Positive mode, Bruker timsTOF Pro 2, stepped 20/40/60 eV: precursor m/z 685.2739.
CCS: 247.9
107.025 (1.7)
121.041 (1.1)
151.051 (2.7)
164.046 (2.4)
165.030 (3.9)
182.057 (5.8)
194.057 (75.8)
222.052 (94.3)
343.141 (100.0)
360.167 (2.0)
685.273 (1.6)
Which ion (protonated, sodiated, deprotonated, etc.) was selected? [2M+H]+. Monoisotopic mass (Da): 342.1328. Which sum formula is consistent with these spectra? C17H18N4O4. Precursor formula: C34H37N8O8+. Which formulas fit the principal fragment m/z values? 343.141 C17H19N4O4+; 194.057 C8H8N3O3+; 182.057 C7H8N3O3+. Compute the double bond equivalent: 11. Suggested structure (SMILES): CCc1ccccc1NC(=O)Cn1c(=O)c(C#N)cn(CCO)c1=O.
